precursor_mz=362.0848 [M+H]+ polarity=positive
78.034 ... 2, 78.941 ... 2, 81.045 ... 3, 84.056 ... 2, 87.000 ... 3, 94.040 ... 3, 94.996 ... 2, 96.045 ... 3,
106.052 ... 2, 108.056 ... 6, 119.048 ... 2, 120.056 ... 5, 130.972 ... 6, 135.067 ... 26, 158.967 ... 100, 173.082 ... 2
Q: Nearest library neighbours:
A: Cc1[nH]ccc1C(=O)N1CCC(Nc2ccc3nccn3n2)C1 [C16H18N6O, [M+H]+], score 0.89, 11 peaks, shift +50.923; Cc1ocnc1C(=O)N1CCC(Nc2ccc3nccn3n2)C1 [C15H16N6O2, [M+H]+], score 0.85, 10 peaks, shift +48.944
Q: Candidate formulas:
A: C12H15F4NO7 (-2.6 ppm), C16H16ClN5OS (+3.1 ppm), C20H18Cl2FN (-7.0 ppm), C14H16FNO9 (-9.4 ppm); 115 CHNOPSFCl formulas within 10 ppm
Q: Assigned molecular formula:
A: C16H16ClN5OS
Q: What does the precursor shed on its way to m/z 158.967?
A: C10H13N5
Q: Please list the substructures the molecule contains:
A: amide; pyrrolidine; thiophene; imidazole; aryl chloride
Q: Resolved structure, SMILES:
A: C1(Nc2ccc3nccn3n2)CCN(C(=O)c2scc(C)c2Cl)C1
Q: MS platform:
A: Bruker timsTOF Pro 2
Q: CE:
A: 60 eV
Q: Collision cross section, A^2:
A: 186.1
